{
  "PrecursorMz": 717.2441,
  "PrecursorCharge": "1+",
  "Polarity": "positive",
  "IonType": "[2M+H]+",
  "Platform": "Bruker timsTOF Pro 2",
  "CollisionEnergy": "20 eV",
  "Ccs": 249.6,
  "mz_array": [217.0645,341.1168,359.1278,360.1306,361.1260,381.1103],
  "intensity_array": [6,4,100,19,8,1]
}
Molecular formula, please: C15H22N2O6S
Best-matching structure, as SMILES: CN(C)S(=O)(=O)c1ccc(O)c(NC(=O)CC(C)(C)CC(=O)O)c1
